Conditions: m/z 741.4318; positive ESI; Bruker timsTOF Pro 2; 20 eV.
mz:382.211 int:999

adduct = [2M+Na]+
formula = C20H29N3O3
rdbe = 8
